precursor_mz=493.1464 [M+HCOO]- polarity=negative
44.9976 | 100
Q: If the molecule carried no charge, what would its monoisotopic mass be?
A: 448.1493
Q: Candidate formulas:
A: C19H26F2N2O6S (+0.5 ppm), C14H30ClN4O8P (-1.7 ppm), C20H22F2N6O2S (-2.5 ppm), C16H24F4N2O8 (+2.9 ppm), C10H25F5N8O2S2 (+4.4 ppm); 133 CHNOPSFCl formulas within 5 ppm
Q: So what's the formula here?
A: C20H22F2N6O2S
Q: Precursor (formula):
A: C21H23F2N6O4S-
Q: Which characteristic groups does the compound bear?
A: tertiary amine; sulfonamide; benzene ring; piperazine; aryl fluoride
Q: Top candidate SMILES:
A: Cc1ccc(S(=O)(=O)N2CCN(Cc3nnnn3-c3ccc(F)c(F)c3)CC2)c(C)c1
Q: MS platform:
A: Orbitrap ID-X
Q: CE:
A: NCE 15/20/60 merged
